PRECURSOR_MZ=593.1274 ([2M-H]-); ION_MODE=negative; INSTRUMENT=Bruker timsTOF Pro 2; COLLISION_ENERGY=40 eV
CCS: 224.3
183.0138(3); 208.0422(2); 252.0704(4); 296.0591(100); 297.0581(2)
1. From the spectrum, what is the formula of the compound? C13H15NO5S
2. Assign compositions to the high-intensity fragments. 296.0591 C13H14NO5S-, 252.0704 C12H14NO3S-
3. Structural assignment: O=C(O)C1CN(C(=O)c2cc3c(s2)CCOC3)CCO1
4. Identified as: 4-{4H,6H,7H-thieno[3,2-c]pyran-2-carbonyl}morpholine-2-carboxylic acid
